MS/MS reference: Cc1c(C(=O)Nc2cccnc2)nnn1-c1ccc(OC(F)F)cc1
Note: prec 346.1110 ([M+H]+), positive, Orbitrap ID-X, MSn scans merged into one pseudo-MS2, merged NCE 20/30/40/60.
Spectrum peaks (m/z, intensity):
**high (30-100%)** 121.040 [C6H5N2O+]	184.057	250.098	318.105	346.111 [C16H14F2N5O2+]
**mid (5-30%)** 79.042	94.052	95.060 [C5H7N2+]	105.045 [C6H5N2+]	107.060	135.055	186.073	196.057	222.103	251.082	278.093
